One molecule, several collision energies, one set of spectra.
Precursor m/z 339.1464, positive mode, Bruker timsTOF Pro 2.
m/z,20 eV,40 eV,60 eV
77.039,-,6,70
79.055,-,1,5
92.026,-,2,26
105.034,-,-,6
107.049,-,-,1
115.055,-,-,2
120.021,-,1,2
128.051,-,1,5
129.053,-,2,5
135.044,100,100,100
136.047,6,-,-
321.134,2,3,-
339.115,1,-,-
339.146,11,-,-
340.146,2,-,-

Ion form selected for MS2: [M+H]+
Fragment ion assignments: 135.044 C8H7O2+, 92.026 C4H2N3+, 77.039 C6H5+
Suggest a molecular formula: C18H18N4O3
Structural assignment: COc1ccccc1C(=O)Nc1cccc(OCCn2cncn2)c1
